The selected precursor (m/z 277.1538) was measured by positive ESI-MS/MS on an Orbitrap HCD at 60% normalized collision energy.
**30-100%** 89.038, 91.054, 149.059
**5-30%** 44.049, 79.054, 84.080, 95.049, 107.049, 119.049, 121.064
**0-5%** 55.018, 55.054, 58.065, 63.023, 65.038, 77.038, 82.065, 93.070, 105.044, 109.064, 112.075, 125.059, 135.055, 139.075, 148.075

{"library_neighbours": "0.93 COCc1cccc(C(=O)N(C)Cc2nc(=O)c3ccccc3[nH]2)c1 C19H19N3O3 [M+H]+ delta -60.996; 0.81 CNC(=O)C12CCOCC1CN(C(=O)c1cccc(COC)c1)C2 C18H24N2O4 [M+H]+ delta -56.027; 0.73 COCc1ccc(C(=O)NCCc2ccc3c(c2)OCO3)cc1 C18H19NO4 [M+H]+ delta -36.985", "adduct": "[M+H]+", "candidate_formulas": "C10H21ClN6O (0.0 ppm), C10H20F4N2O2 (+1.6 ppm), C15H20N2O3 (-3.1 ppm), C15H23ClF2 (+3.2 ppm); 7 CHNOPSFCl formulas within 5 ppm", "formula": "C15H20N2O3", "fragments": "149.059 C9H9O2+; 121.064 C8H9O+; 119.049 C8H7O+; 107.049 C7H7O+; 95.049 C6H7O+; 91.054 C7H7+; 89.038 C7H5+; 79.054 C6H7+", "diagnostic_ions": "91.054 = benzyl/tropylium, 84.080 = tetrahydropyridinium (piperidine type), 77.038 = phenyl", "smiles": "COCc1cccc(C(=O)NC2CCCN(C)C2=O)c1"}
